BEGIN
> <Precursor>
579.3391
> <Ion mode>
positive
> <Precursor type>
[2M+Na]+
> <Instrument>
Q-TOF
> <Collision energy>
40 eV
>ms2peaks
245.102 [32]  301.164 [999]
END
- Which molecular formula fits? C14H22N4O2
- Main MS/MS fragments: 301.164 C14H22N4NaO2+, 245.102 C12H13N4O2+
- RDBE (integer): 6
- Predicted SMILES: CC(NC(=O)c1cc(C2CC2)nn1C(C)(C)C)C(N)=O
